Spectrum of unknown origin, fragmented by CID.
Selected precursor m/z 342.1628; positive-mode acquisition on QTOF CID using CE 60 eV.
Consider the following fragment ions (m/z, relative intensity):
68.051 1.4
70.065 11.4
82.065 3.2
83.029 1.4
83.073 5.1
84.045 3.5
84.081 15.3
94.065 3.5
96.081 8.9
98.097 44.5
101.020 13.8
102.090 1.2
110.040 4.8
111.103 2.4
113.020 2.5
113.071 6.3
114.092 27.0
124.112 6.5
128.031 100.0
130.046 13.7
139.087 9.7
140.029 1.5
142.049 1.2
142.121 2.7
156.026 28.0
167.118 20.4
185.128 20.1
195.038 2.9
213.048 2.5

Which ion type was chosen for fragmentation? [M+H]+. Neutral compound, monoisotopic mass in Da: 341.1551. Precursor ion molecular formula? C16H22F2N3O3+. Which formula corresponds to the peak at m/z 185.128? C9H17N2O2+. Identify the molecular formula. C16H21F2N3O3. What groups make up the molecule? amide; alcohol; tertiary amine; benzene ring; piperidine; aryl fluoride. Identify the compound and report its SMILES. O=C(NCCCN1CCC(O)CC1)C(=O)Nc1ccc(F)c(F)c1.
